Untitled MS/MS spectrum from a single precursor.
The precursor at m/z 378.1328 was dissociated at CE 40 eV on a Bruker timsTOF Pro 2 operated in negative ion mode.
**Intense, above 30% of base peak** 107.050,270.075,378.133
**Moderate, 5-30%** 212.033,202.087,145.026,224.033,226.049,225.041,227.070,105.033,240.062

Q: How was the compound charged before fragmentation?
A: [M-H]-
Q: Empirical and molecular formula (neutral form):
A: C20H20F3NO3
Q: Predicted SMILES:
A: O=C(NC1(c2cccc(C(F)(F)F)c2)CCOCC1)c1occ2c1CCC2
Q: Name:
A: N-{4-[3-(trifluoromethyl)phenyl]oxan-4-yl}-4H,5H,6H-cyclopenta[c]furan-1-carboxamide
